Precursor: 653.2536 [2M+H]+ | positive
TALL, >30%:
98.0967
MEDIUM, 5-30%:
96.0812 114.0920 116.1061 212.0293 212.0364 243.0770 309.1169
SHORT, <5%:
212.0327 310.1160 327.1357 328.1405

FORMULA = C16H17F3N2O2
PRECURSOR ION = C32H35F6N4O4+
GROUPS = amide, alcohol, benzene ring, indole, trifluoromethyl
SMILES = c1c(C(F)(F)F)ccc2cc(C(=O)N(C)C3CCCC3O)[nH]c12
INSTRUMENT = Bruker timsTOF Pro 2
COLLISION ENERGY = 60 eV
